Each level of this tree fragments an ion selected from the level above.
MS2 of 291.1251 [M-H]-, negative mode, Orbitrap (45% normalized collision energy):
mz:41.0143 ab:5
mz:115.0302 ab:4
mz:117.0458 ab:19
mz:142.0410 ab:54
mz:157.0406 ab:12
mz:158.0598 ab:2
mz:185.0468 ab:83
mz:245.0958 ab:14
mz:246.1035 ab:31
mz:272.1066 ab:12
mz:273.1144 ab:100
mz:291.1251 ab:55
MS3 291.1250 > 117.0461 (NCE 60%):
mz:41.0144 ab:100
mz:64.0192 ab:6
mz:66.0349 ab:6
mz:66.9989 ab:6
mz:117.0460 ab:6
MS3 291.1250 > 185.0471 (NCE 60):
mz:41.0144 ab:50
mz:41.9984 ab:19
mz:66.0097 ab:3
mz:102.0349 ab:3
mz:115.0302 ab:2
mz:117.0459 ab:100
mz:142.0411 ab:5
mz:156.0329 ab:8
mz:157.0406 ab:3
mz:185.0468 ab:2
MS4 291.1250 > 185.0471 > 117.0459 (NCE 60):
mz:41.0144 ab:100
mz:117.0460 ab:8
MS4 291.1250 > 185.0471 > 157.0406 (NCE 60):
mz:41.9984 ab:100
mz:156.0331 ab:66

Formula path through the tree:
C17H15N4O- -(C8H10)-> C9H5N4O- -(N2)-> C9H5N2O-
formula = C17H16N4O
smiles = Cc1cc(C)cc(C(=O)Nc2ccccc2-c2ncn[nH]2)c1
